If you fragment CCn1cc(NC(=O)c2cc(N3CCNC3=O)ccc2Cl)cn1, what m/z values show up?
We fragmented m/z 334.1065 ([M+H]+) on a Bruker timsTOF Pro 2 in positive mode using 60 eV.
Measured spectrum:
Major [> 30 %]: 117.058	139.014	195.032 | Moderate [5–30 %]: 125.016	104.050	139.990	116.050	160.063	167.003	99.000
Ion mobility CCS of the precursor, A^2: 185.2
